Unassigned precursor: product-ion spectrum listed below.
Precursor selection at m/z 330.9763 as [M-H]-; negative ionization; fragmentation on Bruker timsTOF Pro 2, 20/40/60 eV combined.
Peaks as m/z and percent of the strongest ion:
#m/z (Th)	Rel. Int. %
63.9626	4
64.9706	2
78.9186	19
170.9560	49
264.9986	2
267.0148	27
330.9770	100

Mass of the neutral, [M-H]- basis: 330.9763 + 1.0073 = 331.9836 Da
The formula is C11H13BrN2O3S (+1.7 ppm, RDBE 6).
Breaking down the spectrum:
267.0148 C11H12BrN2O-, loss of sulfur dioxide (O2S)
170.9560 C5H4BrN2-, loss of C6H8O3S
78.9186 Br-, loss of C11H12N2O3S; bromide
63.9626 O2S-, loss of C11H12BrN2O
Annotation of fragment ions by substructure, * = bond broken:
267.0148 *CCC(C*)CC(=O)Nc1ccc(Br)cn1
170.9560 *Nc1ccc(Br)cn1
This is N-(5-bromopyridin-2-yl)-2-(1,1-dioxo-1lambda6-thiolan-3-yl)acetamide (C11H13BrN2O3S): O=C(CC1CCS(=O)(=O)C1)Nc1ccc(Br)cn1
